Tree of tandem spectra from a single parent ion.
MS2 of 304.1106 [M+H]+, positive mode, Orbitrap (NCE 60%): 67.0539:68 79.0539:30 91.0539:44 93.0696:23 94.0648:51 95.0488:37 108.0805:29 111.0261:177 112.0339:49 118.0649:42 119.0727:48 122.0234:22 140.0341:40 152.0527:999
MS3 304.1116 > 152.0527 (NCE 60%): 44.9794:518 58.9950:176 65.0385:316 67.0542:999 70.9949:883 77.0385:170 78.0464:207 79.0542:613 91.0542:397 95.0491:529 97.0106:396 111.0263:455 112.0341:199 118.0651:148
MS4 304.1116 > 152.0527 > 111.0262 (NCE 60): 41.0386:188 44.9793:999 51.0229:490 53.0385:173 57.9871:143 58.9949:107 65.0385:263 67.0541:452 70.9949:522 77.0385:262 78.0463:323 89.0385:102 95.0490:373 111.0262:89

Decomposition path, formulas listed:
C15H18N3O2S+ -(C7H8N2O2)-> C8H10NS+ -(C2H3N)-> C6H7S+
Question: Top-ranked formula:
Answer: C15H17N3O2S
Question: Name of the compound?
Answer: 2-hydroxy-N-methyl-N-[(4,5,6,7-tetrahydro-1,3-benzothiazol-2-yl)methyl]pyridine-3-carboxamide
Question: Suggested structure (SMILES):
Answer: [nH]1cccc(C(=O)N(C)Cc2nc3c(s2)CCCC3)c1=O
